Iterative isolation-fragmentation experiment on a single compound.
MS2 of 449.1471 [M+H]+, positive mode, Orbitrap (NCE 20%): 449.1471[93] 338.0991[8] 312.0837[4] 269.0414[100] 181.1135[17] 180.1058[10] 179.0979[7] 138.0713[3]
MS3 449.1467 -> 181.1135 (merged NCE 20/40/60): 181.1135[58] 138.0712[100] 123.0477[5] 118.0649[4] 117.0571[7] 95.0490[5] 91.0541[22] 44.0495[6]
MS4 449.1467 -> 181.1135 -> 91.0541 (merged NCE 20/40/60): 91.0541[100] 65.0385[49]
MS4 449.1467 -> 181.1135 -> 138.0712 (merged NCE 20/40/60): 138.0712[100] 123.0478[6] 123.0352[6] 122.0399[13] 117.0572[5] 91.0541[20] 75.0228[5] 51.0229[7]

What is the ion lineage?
C21H26FN4O2S2+ -(C11H12N2O2S2)-> C10H14FN2+ -(C2H5N)-> C8H9FN+
Formula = C21H25FN4O2S2
Smiles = Cc1[nH]nc(-c2c(C)sc(C)c2S(=O)(=O)N2CCN(c3ccccc3F)CC2)c1C
Name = 1-{[4-(3,4-DIMETHYL-1H-PYRAZOL-5-YL)-2,5-DIMETHYLTHIOPHEN-3-YL]SULFONYL}-4-(2-FLUOROPHENYL)PIPERAZINE
